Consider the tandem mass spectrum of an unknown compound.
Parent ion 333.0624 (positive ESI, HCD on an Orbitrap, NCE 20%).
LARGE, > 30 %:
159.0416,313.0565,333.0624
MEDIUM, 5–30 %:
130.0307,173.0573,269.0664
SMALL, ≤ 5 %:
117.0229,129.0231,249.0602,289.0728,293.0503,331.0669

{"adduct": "[M+H]+", "neutral_mass": "332.0555", "neutral_losses": "FH (hydrogen fluoride) to 313.0565", "formula": "C12H11F3N4O2S", "groups": "methoxy; carbamate; thioether; benzene ring; trifluoromethyl", "smiles": "COC(=O)Nc1nc(SCc2cccc(C(F)(F)F)c2)n[nH]1"}
